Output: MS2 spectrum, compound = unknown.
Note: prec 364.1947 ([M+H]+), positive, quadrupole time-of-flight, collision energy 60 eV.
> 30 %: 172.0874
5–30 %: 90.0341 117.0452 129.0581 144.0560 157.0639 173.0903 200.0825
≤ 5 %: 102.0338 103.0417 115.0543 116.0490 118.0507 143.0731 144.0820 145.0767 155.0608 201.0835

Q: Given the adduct [M+H]+, what is the neutral mass? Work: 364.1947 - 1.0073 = 363.1874 Da.
Elemental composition C18H23F2N5O (+1.0 ppm, RDBE 9), picked from 40 formulas within 10 ppm.
Interpretation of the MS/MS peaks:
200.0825 C11H10N3O+, loss of C7H14F2N2
172.0874 C10H10N3+, loss of C8H14F2N2O
157.0639 C11H9O+, loss of C7H15F2N5
144.0560 C8H6N3+, loss of C10H18F2N2O
90.0341 C6H4N+, loss of C12H20F2N4O
Bond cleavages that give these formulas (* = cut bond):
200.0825 *C(=O)c1ccc(-c2n[nH]c(CC)n2)cc1
172.0874 *c1ccc(-c2n[nH]c(CC)n2)cc1
144.0560 *c1ccc(-c2n[nH]c(*)n2)cc1
The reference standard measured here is 1-(2,2-difluoroethyl)-4-[4-(5-ethyl-1H-1,2,4-triazol-3-yl)benzoyl]-1,4-diazepane, C18H23F2N5O, CCc1nc(-c2ccc(C(=O)N3CCCN(CC(F)F)CC3)cc2)n[nH]1.
